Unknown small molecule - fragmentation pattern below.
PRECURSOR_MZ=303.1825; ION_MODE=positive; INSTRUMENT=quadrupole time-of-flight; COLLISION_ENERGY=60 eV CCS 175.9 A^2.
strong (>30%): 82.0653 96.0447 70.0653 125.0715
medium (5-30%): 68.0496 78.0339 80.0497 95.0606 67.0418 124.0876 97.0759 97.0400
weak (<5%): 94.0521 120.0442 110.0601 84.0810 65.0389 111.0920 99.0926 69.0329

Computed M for [M+H]+: 303.1825 - 1.0073 = 302.1752
Taking C16H22N4O2 from the 17 candidates at 10 ppm (+3.1 ppm error, RDBE 8).
Breaking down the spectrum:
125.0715 C6H9N2O+, loss of C10H14N2O
96.0447 C5H6NO+, loss of C11H17N3O
82.0653 C5H8N+, loss of C11H15N3O2
80.0497 C5H6N+, loss of C11H17N3O2
78.0339 C5H4N+, loss of C11H19N3O2
70.0653 C4H8N+, loss of C12H15N3O2; pyrrolinium (proline/pyrrolidine immonium)
68.0496 C4H6N+, loss of C12H17N3O2
Identification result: 4-[(1-{[3-(2-methylpropyl)-1,2,4-oxadiazol-5-yl]methyl}pyrrolidin-3-yl)oxy]pyridine (C16H22N4O2) with SMILES CC(C)Cc1noc(CN2CCC(Oc3ccncc3)C2)n1.
